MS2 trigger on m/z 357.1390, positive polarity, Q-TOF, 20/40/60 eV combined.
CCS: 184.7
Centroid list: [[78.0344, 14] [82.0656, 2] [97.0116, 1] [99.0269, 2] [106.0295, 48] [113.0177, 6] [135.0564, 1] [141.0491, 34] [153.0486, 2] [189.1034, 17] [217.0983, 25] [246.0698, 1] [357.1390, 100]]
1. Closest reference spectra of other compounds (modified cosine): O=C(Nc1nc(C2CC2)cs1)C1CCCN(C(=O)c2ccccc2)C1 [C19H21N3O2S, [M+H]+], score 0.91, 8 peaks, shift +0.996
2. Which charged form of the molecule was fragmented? [M+H]+
3. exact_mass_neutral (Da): 356.1307
4. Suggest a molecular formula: C18H20N4O2S
5. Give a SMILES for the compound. O=C(Nc1nc(C2CC2)cs1)C1CCCN(C(=O)c2ccncc2)C1
